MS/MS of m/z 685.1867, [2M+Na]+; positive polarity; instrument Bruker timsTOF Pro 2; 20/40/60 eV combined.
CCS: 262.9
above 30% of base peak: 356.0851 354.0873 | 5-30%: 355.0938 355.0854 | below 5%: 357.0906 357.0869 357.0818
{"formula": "C18H18ClNO3"}
